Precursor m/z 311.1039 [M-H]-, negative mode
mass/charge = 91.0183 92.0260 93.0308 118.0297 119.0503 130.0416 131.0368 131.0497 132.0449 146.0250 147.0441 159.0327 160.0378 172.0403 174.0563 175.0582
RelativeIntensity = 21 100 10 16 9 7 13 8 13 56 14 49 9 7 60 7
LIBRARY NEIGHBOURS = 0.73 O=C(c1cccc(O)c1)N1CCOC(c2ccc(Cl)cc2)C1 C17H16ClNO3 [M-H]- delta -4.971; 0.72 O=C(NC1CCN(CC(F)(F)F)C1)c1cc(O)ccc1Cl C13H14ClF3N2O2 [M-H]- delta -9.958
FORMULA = C17H16N2O4
FRAGMENTS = 174.0563 C10H8NO2-, 146.0250 C8H4NO2-, 92.0260 C6H4O-
GROUPS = carboxylic acid; amide; benzene ring; pyridine
SMILES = c1ccc(OCc2cccnc2)cc1C(=O)NC1(C(=O)O)CC1
INSTRUMENT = Bruker timsTOF Pro 2
COLLISION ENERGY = 60 eV
CCS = 174.4
